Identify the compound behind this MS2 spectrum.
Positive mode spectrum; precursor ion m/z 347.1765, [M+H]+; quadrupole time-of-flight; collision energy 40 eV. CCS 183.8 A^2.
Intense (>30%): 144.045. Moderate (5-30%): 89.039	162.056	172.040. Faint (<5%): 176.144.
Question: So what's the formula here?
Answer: C22H22N2O2
Question: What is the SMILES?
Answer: O=C(c1cc2ccccc2c(=O)[nH]1)N1CCCC(c2ccccc2)CC1
